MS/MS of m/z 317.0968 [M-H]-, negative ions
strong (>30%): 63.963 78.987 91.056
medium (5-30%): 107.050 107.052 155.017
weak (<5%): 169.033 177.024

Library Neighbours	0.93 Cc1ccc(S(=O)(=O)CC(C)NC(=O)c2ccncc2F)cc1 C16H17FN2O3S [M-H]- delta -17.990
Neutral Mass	318.1038
Candidate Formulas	C16H18N2O3S (+0.8 ppm), C11H18F4N2O2S (+4.9 ppm), C13H19ClF4O2 (+9.8 ppm); 65 CHNOPSFCl formulas within 10 ppm
Formula	C16H18N2O3S
Smiles	C(C(C)NC(=O)c1ccncc1)S(=O)(=O)c1ccc(C)cc1
Instrument	Bruker timsTOF Pro 2
Collision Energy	60 eV
Ccs	168.0
